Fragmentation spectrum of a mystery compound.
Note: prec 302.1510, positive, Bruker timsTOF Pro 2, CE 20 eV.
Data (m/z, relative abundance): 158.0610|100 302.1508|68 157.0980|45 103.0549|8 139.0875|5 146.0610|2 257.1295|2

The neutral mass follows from [M+H]+ as 302.1510 - 1.0073 = 301.1437 Da.
Accurate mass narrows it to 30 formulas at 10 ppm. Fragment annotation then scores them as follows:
C8H21ClFN7O2 +2.6 ppm, 61%
C16H19N3O3 +3.6 ppm, 100%
C9H16FN9O2 +8.7 ppm, 99%
C21H19NO -9.8 ppm, 68%
Parsimony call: C16H19N3O3 (+3.6 ppm, RDBE 9) beats C9H16FN9O2, which covers the fragments equally but needs more heteroatom kinds.
Major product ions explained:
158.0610 C10H8NO+, loss of C6H12N2O2
157.0980 C7H13N2O2+, loss of C9H7NO
139.0875 C7H11N2O+, loss of C9H9NO2
Structure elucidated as NC(=O)C1(O)CCCN(Cc2ncc(-c3ccccc3)o2)C1; its formula is C16H19N3O3.
